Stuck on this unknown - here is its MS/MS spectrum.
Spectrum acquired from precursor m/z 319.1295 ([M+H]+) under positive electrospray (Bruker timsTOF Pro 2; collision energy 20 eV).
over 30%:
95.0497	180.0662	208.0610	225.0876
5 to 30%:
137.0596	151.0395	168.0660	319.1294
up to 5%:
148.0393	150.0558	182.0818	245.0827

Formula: C16H18N2O5
Smiles: COc1cc(C(=O)NCCc2ccco2)ccc1OCC(N)=O
Name: 4-(carbamoylmethoxy)-N-[2-(furan-2-yl)ethyl]-3-methoxybenzamide
